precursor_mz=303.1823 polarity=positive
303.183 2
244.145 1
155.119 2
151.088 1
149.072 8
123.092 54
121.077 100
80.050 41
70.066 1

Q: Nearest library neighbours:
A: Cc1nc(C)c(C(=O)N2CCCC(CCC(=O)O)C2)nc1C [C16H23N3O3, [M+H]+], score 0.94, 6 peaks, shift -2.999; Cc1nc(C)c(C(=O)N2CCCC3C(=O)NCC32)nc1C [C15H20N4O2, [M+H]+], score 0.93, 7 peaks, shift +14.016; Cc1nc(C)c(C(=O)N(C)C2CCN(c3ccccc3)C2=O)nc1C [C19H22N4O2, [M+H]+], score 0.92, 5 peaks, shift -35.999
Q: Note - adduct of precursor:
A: [M+H]+
Q: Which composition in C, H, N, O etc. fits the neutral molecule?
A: C16H22N4O2
Q: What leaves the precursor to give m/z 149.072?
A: C8H14N2O
Q: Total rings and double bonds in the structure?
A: 8
Q: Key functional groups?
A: amide, lactam, piperidine
Q: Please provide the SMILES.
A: Cc1nc(C)c(C(=O)N2CCCC3C(=O)N(C)CC32)nc1C
Q: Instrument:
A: Bruker timsTOF Pro 2
Q: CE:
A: 40 eV
Q: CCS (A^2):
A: 168.4
